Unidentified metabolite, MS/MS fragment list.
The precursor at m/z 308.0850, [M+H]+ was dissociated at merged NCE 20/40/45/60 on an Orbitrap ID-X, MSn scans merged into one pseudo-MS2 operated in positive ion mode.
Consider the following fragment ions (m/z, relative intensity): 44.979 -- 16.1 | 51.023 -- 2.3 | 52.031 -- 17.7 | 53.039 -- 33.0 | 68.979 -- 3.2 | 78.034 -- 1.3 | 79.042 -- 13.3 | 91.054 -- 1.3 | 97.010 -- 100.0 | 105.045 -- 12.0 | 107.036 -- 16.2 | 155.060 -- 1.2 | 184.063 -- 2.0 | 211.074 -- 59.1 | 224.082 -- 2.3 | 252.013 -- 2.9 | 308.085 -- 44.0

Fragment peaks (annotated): 211.074 C12H9N3O+, 97.010 C5H5S+, 79.042 C5H5N+
From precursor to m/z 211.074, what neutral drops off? C5H5S
MolecularFormula: C17H13N3OS
How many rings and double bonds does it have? 13
Chemical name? 2-(pyridin-3-yl)-N-(thiophen-2-ylmethyl)-1,3-benzoxazol-5-amine
Best-matching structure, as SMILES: c1cncc(-c2nc3cc(NCc4cccs4)ccc3o2)c1
